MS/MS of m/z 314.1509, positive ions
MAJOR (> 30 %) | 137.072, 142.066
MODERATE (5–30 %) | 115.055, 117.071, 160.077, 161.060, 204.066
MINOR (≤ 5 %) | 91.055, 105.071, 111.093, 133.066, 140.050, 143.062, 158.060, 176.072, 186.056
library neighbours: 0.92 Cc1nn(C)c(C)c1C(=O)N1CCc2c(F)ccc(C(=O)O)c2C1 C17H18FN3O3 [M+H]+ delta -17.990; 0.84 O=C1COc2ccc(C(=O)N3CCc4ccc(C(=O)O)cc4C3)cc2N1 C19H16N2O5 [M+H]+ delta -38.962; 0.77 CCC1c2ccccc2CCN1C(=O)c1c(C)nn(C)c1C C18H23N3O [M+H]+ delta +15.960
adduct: [M+H]+
candidate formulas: C9H21ClFN7O2 (+2.2 ppm), C17H19N3O3 (+3.1 ppm), C17H19F4N (-5.6 ppm), C14H20F5NO (-9.2 ppm), C10H24FN5OS2 (+9.6 ppm); 34 CHNOPSFCl formulas within 10 ppm
formula: C17H19N3O3
precursor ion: C17H20N3O3+
fragments: 204.066 C11H10NO3+; 142.066 C10H8N+; 137.072 C7H9N2O+
groups: carboxylic acid; amide; benzene ring; pyrazole
smiles: Cc1nn(C)c(C)c1C(=O)N1CCc2cccc(C(=O)O)c2C1
instrument: Bruker timsTOF Pro 2
collision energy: 40 eV
ccs: 171.2
